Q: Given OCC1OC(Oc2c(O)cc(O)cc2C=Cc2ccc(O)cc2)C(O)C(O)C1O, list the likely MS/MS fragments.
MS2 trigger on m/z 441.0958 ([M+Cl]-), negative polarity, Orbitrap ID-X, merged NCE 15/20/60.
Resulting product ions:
93.034, int 5 C6H5O-; 109.029, int 2 C6H5O2-; 119.050, int 2 C8H7O-; 124.016, int 3 C6H4O3-; 137.024, int 9 C7H5O3-; 149.024, int 5 C8H5O3-; 173.060, int 6; 201.055, int 2; 215.071, int 4 C13H11O3-; 225.056, int 5 C14H9O3-; 242.059, int 3 C14H10O4-; 243.066, int 100 C14H11O4-; 405.119, int 60 C20H21O9-
